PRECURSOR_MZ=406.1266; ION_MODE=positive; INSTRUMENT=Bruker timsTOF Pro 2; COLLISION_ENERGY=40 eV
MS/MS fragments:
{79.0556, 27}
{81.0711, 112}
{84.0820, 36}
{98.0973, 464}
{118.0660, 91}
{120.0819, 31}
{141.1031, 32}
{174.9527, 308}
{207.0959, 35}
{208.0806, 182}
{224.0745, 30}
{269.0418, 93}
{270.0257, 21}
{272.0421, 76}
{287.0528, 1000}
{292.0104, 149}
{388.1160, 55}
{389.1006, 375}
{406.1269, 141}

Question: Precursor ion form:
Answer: [M+H]+
Question: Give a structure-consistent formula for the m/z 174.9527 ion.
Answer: C5H3O3S2+
Question: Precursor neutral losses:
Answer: H3N (ammonia) to 389.1006
Question: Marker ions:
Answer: 84.0820 = tetrahydropyridinium (piperidine type)
Question: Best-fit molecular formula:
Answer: C19H23N3O3S2
Question: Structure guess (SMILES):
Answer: O=C(NCC1CCCCN1)c1sccc1S(=O)(=O)N1Cc2ccccc2C1
